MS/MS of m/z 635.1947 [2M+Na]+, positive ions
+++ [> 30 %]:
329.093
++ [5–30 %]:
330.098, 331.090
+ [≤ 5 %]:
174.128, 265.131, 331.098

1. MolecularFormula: C15H18N2O3S
2. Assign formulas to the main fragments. 329.093 C15H18N2NaO3S+
3. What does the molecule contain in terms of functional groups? aniline nitrogen; sulfonamide; benzene ring
4. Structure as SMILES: CC1(C)CCN(S(=O)(=O)Cc2ccon2)c2ccccc21
5. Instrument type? Bruker timsTOF Pro 2
6. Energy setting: 20/40/60 eV combined
7. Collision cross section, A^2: 224.1
